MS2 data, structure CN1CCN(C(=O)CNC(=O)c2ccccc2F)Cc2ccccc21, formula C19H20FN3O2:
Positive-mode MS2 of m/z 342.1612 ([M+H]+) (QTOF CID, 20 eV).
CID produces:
Abundant [over 30%]: 163.124 / 342.161
Less abundant [5 to 30%]: 123.025 / 146.097 / 152.051 / 180.046 / 223.088
Low abundance [up to 5%]: 221.072
Collision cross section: 175.4
